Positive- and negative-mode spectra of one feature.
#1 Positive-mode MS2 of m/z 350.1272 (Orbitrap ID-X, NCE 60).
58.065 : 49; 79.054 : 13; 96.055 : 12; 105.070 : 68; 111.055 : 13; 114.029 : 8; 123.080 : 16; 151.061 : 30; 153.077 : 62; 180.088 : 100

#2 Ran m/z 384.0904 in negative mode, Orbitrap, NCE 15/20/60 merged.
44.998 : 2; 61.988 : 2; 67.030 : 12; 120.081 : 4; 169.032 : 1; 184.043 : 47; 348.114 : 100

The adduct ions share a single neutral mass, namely 349.1199 from 350.1272 as [M+H]+, 349.1210 from 384.0904 as [M+Cl]-.
{"formula": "C15H19N5O3S", "fragments": "from the [M+Cl]- precursor, 348.114 C15H18N5O3S-", "smiles": "N(Cc1nnc2n1CCN(C)C2=O)S(=O)(=O)c1ccc(C)cc1C"}
